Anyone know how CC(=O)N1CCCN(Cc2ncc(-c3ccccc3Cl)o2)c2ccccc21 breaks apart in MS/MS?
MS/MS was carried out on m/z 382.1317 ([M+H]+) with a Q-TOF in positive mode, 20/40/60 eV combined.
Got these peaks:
137.0161	100
382.1322	88	C21H21ClN3O2+
192.0219	71	C10H7ClNO+
340.1220	55	C19H19ClN3O+
161.1083	50
148.1004	37	C9H12N2+
133.0771	28
119.0614	18
203.1189	17
138.9975	10
